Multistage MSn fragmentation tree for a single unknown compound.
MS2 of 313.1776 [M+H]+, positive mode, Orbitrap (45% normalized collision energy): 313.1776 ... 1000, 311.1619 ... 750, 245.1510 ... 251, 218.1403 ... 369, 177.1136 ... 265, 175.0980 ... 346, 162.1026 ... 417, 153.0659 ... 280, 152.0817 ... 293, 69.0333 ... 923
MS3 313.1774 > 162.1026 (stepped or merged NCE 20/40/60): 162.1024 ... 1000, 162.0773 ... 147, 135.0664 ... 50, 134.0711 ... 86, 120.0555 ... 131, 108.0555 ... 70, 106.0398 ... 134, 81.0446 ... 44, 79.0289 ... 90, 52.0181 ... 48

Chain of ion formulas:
C16H21N6O+ -(C7H9N3O)-> C9H12N3+
Which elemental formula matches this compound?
C16H20N6O
What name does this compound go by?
N-{1-[5-(PIPERIDIN-1-YL)PYRIMIDIN-4-YL]-1H-PYRAZOL-4-YL}CYCLOPROPANECARBOXAMIDE
Enter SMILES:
O=C(Nc1cnn(-c2ncncc2N2CCCCC2)c1)C1CC1
